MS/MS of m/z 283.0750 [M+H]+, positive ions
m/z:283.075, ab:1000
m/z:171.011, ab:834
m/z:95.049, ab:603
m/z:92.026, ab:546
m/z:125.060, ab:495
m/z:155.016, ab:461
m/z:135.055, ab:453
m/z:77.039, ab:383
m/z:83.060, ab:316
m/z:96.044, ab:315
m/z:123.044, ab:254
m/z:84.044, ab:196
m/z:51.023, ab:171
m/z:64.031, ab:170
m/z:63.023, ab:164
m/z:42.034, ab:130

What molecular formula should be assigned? C12H14N2O4S
PRECURSOR_FORMULA: C12H15N2O4S+
Product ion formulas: 171.011 C7H7O3S+, 155.016 C7H7O2S+, 96.044 C5H6NO+, 95.049 C6H7O+, 92.026 C6H4O+, 84.044 C4H6NO+, 83.060 C4H7N2+, 77.039 C6H5+
What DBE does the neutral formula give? 7
Please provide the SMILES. COc1ccc(S(=O)(=O)NCc2ocnc2C)cc1
MS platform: Orbitrap ID-X, MSn scans merged into one pseudo-MS2
Energy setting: merged NCE 20/30/40/60
